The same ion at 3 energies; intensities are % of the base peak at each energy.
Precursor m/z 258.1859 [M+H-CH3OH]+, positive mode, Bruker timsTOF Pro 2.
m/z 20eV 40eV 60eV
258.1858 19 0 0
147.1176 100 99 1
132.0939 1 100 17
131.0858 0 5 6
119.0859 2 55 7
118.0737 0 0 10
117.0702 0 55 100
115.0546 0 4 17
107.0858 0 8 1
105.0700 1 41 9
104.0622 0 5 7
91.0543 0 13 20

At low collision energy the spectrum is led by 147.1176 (C11H15+); at high energy, 117.0702 (C9H9+) takes over.
formula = C18H27NO2
smiles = COC1(CC(=O)NCc2ccc(C(C)(C)C)cc2)CCC1
